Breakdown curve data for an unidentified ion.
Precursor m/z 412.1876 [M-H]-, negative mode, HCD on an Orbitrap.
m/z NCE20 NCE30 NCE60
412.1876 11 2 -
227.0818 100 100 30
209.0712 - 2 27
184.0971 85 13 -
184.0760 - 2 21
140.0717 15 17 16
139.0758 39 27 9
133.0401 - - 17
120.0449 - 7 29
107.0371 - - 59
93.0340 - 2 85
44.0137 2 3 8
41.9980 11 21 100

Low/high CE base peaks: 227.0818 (C13H11N2O2-) / 41.9980 (CNO-).
{"fragments": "227.0818 C13H11N2O2-; 209.0712 C13H9N2O-; 184.0971 C9H14NO3-; 184.0760 C12H10NO-; 140.0717 C7H10NO2-; 139.0758 C8H11O2-; 133.0401 C7H5N2O-; 120.0449 C7H6NO-", "formula": "C22H27N3O5", "smiles": "NC(=O)c1ccccc1Oc1ccc(NC(=O)NC(CCO)C2CCOCC2)cc1"}
